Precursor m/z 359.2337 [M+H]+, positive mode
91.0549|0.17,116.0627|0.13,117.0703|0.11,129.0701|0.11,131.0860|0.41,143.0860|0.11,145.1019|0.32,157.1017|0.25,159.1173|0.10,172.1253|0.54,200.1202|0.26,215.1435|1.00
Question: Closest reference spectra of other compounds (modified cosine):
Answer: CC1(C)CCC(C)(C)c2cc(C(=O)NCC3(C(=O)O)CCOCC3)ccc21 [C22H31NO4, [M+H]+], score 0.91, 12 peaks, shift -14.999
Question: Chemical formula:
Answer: C21H30N2O3
Question: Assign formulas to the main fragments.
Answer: 215.1435 C15H19O+; 200.1202 C14H16O+; 172.1253 C13H16+; 145.1019 C11H13+; 131.0860 C10H11+
Question: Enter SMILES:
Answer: CC1(C)CCC(C)(C)c2cc(C(=O)N3CCOCC3CC(N)=O)ccc21
Question: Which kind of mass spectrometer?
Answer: Bruker timsTOF Pro 2
Question: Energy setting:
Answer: 60 eV
Question: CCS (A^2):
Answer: 193.3
